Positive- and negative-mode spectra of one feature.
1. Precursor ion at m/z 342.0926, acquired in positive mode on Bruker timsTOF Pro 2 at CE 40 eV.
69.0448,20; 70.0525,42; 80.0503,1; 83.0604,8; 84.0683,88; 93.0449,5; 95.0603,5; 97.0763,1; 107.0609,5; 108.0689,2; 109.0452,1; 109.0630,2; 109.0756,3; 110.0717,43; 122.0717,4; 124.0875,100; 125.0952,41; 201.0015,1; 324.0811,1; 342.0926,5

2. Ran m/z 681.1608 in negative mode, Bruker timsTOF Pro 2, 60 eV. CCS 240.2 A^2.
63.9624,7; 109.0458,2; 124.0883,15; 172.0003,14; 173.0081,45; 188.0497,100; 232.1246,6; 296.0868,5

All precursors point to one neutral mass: 341.0853 from 342.0926 as [M+H]+, 341.0840 from 681.1608 as [2M-H]-.
1. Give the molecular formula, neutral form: C14H16FN3O4S
2. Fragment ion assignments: from the [2M-H]- precursor, 188.0497 C6H10N3O2S-, 173.0081 C7H6FO2S-, 124.0883 C6H10N3-, 63.9624 O2S-
3. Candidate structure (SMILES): CCc1nn(C)cc1NS(=O)(=O)c1cc(F)c(C)c(C(=O)O)c1
